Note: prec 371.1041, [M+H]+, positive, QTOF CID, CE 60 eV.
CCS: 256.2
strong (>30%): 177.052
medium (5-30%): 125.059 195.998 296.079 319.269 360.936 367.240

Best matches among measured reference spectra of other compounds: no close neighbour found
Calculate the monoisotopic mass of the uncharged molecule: 370.0963
Candidate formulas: C17H17F3N2O2S (+1.5 ppm), C10H20ClF4N4O2P (+5.3 ppm), C8H21ClF2N6O4S (-9.0 ppm); 147 CHNOPSFCl formulas within 10 ppm
Which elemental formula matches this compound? C17H17F3N2O2S
MS2 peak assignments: 296.079 C14H14F2N2OS+
Structure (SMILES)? NC(=O)C1CN(Cc2ccc(-c3ccc(C(F)(F)F)cc3)s2)CCO1
